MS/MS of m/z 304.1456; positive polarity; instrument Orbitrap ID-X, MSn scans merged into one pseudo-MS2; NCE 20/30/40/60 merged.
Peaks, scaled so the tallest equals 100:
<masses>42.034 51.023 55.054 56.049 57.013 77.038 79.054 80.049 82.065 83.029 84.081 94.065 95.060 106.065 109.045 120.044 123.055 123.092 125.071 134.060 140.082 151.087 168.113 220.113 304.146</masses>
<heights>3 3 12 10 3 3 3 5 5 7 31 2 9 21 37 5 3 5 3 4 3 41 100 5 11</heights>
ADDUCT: [M+H]+
FORMULA: C16H18FN3O2
SMILES: Nc1cc(C2CCN(C(=O)Cc3cccc(F)c3)CC2)no1
NAME: 1-[4-(5-AMINO-1,2-OXAZOL-3-YL)PIPERIDIN-1-YL]-2-(3-FLUOROPHENYL)ETHAN-1-ONE
